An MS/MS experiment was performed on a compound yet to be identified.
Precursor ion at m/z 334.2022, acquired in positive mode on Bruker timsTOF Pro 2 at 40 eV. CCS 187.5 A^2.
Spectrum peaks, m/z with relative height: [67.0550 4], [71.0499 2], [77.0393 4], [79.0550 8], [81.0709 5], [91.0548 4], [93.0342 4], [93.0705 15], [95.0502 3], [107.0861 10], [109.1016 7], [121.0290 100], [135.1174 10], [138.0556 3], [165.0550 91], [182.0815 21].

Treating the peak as [M+H]+ leaves a neutral of 334.2022 - 1.0073 = 333.1949 Da.
With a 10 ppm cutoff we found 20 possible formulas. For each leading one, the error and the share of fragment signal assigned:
C19H27NO4 +2.7 ppm, 95%
C17H29F2NOS +3.4 ppm, 60%
C10H26F3N7S +8.0 ppm, 38%
m/z 121.0290 -> C7H5O2+ (from C19H27NO4); no match within C17H29F2NOS.
The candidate C19H27NO4 wins on explained fragment intensity; error +2.7 ppm, RDBE 7.
Here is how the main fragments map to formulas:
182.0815 C9H12NO3+, loss of C10H16O
165.0550 C9H9O3+, loss of C10H19NO
135.1174 C10H15+, loss of C9H13NO4
121.0290 C7H5O2+, loss of C12H23NO2
109.1016 C8H13+, loss of C11H15NO4
107.0861 C8H11+, loss of C11H17NO4
93.0705 C7H9+, loss of C12H19NO4
81.0709 C6H9+, loss of C13H19NO4
79.0550 C6H7+, loss of C13H21NO4
The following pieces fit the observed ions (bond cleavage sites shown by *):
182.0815 *NC(=O)c1ccc(OCCO)cc1
165.0550 *C(=O)c1ccc(OCCO)cc1
121.0290 *Oc1ccc(C(*)=O)cc1
93.0705 *CC1(*)CCCCC1
Confirmed: O=C(NC1CCOC2(CCCCC2)C1)c1ccc(OCCO)cc1 (C19H27NO4).
